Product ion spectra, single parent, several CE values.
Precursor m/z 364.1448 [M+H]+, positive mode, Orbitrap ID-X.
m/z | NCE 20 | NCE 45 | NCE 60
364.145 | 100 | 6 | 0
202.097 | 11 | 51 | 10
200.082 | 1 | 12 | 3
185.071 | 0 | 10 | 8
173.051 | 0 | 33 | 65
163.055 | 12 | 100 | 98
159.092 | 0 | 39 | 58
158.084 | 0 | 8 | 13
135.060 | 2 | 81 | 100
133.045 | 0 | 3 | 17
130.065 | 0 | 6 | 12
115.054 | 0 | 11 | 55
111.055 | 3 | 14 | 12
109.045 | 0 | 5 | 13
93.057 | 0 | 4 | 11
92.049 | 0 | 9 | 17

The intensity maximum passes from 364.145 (C21H19FN3O2+) at low energy to 135.060 (C9H8F+) at high energy.
Q: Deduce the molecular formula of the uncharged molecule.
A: C21H18FN3O2
Q: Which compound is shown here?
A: 2-(4-fluorophenyl)-N-{4-[(4-methylpyrimidin-2-yl)oxy]phenyl}cyclopropane-1-carboxamide
Q: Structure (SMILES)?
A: Cc1ccnc(Oc2ccc(NC(=O)C3CC3c3ccc(F)cc3)cc2)n1
